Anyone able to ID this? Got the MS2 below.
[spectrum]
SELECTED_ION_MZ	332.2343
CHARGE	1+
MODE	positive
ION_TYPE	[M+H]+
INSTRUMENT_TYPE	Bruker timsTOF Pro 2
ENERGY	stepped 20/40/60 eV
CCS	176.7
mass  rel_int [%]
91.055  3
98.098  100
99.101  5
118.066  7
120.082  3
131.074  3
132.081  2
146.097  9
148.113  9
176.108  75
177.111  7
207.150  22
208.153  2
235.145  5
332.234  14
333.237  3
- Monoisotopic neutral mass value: 331.2260
- Formula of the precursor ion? C19H30N3O2+
- Major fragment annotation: 207.150 C12H19N2O+, 176.108 C11H14NO+, 98.098 C6H12N+
- Fragment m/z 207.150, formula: C12H19N2O+
- Neutral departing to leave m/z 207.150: C7H11NO
- Identify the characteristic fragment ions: 91.055 = benzyl/tropylium
- Suggest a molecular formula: C19H29N3O2
- Rings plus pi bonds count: 7
- Groups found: amide, secondary amine, aniline nitrogen, benzene ring, piperidine, morpholine
- Structure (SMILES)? CN(Cc1ccccc1N1CCOCC1)C(=O)C1(C)CCCCN1
